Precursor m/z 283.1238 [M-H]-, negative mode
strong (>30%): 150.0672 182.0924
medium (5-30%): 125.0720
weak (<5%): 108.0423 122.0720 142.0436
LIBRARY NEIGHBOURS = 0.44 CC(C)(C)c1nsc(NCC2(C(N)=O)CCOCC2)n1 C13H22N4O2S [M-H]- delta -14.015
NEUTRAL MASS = 284.1307
FORMULA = C12H20N4O2S
SMILES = COC(=O)N1CCCC(Nc2nc(C(C)C)ns2)C1
INSTRUMENT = Bruker timsTOF Pro 2
COLLISION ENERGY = 40 eV
CCS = 169.5
